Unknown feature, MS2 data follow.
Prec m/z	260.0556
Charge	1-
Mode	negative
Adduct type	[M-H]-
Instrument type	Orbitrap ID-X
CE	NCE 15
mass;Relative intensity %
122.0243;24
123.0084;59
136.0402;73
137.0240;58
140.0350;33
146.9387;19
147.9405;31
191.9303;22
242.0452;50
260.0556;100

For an [M-H]- ion, the uncharged species has mass 260.0556 + 1.0073 = 261.0629 Da.
My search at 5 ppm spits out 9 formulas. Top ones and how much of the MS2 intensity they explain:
C8H12ClN5O3 0.0 ppm, 67%
C7H12N5O4P +0.7 ppm, 67%
C6H14ClF2N5S +0.9 ppm, 41%
C11H13F2NO2S -2.4 ppm, 81%
C13H11NO5 -3.2 ppm, 81%
Equal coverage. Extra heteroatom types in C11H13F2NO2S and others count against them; C13H11NO5 stands (-3.2 ppm, RDBE 9).
Main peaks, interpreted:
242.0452 C13H8NO4-, loss of water (H2O)
140.0350 C6H6NO3-, loss of C7H4O2
137.0240 C7H5O3-, loss of C6H5NO2
136.0402 C7H6NO2-, loss of C6H4O3
123.0084 C6H3O3-, loss of C7H7NO2
122.0243 C6H4NO2-, loss of C7H6O3
Bond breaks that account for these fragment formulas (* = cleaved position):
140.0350 *NC1=CC(=O)C2OC2C1O
136.0402 *NC(=O)c1ccccc1O
123.0084 *C1=CC(=O)C2OC2C1O
122.0243 *NC1=CC(=O)C2OC2C1*
We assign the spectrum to (+)-DHMEQ, formula C13H11NO5, SMILES O=C(NC1=CC(=O)C2OC2C1O)c1ccccc1O.
